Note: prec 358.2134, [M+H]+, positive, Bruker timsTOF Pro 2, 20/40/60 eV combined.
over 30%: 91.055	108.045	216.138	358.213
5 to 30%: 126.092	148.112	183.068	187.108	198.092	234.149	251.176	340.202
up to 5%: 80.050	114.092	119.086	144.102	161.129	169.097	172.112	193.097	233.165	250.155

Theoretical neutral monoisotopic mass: 357.2052
Fragment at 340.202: C20H26N3O2+
Marker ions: 91.055 = benzyl/tropylium
What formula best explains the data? C20H27N3O3
Compute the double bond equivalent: 9
Structural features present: amide; alcohol; tertiary amine; benzene ring; morpholine
Translate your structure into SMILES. Cc1cc(C(=O)NCC2(CO)COCC(C)N2Cc2ccccc2)c[nH]1
